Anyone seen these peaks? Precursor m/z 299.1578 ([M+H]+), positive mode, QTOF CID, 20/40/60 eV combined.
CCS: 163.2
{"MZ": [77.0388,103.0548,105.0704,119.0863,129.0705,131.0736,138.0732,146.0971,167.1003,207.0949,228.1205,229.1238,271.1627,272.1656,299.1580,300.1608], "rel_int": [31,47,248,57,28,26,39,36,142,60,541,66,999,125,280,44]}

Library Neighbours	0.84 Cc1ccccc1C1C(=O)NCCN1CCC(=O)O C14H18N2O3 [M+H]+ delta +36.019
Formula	C15H20F2N2O2
Fragments	271.1627 C14H21F2N2O+, 228.1205 C12H16F2NO+, 105.0704 C8H9+
Neutral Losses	CO (carbon monoxide) to 271.1627
Smiles	Cc1ccccc1C1C(=O)NCCN1CCOCC(F)F
